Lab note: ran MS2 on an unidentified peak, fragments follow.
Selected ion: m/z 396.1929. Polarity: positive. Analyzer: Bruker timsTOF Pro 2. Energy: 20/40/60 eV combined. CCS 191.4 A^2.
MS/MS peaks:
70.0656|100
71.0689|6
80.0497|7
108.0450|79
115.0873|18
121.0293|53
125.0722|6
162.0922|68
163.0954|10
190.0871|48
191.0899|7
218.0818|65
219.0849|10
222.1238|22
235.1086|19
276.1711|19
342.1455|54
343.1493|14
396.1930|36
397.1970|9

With [M+H]+ as the ion type, we get M = 396.1929 - 1.0073 = 395.1856.
Mass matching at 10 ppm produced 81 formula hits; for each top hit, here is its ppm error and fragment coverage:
C20H30NO5P -1.4 ppm, 88%
C21H30ClNO4 -1.8 ppm, 87%
C22H25N3O4 +2.8 ppm, 94%
m/z 115.0873 cannot arise from C20H30NO5P, but from C22H25N3O4 it is readily C5H11N2O+.
C22H25N3O4 explains the most fragment signal, so it is taken as the formula (+2.8 ppm, 12 rings plus double bonds).
The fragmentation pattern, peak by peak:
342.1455 C18H20N3O4+, loss of C4H6
218.0818 C12H12NO3+, loss of C10H14N2O
162.0922 C10H12NO+, loss of C12H14N2O3
108.0450 C6H6NO+, loss of C16H20N2O3
70.0656 C4H8N+, loss of C18H18N2O4; pyrrolinium (proline/pyrrolidine immonium)
Parts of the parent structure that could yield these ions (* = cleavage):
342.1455 *Oc1ccc(CNC(=O)C2CCCN2C(=O)c2ccccc2O)cn1
218.0818 *C(=O)C1CCCN1C(=O)c1ccccc1O
162.0922 *Cc1ccc(OCC2CC2)nc1
70.0656 *C1CCCN1*
Assigned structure C(=O)(c1ccccc1O)N1CCCC1C(=O)NCc1ccc(OCC2CC2)nc1; molecular formula C22H25N3O4.
